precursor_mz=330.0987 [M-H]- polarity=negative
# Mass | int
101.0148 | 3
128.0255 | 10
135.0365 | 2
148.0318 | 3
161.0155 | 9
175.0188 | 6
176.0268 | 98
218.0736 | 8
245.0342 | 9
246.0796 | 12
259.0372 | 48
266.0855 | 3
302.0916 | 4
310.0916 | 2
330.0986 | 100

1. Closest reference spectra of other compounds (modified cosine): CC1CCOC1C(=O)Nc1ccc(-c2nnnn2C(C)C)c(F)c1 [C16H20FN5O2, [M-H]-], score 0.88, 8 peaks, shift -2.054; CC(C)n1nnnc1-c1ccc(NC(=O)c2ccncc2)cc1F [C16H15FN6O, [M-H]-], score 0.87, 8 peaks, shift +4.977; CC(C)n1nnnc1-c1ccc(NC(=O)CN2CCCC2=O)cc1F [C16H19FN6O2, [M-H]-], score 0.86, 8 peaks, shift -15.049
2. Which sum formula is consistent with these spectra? C13H13F4N5O
3. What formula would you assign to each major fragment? 246.0796 C11H9FN5O-
4. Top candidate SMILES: CC(C)n1nnnc1-c1ccc(NC(=O)CC(F)(F)F)cc1F
5. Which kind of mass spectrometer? Bruker timsTOF Pro 2
6. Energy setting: stepped 20/40/60 eV
7. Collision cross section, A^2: 172.7
